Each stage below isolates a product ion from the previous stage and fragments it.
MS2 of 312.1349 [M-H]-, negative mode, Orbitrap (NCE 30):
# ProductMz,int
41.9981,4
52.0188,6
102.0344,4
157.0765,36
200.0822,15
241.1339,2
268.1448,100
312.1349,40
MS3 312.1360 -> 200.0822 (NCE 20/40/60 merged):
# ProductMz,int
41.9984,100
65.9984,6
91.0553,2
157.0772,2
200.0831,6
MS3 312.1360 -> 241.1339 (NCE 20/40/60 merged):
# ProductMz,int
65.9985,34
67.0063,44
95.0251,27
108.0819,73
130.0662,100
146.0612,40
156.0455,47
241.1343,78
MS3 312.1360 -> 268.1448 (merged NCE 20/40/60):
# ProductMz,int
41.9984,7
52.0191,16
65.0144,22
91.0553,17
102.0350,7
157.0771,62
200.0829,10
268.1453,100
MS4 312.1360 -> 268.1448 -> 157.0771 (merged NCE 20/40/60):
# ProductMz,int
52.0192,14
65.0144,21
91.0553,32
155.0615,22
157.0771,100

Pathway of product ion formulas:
C17H18N3O3- -(C6H8O2)-> C11H10N3O-
C17H18N3O3- -(C2HNO2)-> C15H17N2O-
C17H18N3O3- -(CO2)-> C16H18N3O- -(C6H9NO)-> C10H9N2-
- Based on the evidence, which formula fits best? C17H19N3O3
- 2D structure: c1cccc(Cn2cc(C(=O)N3CCCC(C(=O)O)C3)cn2)c1
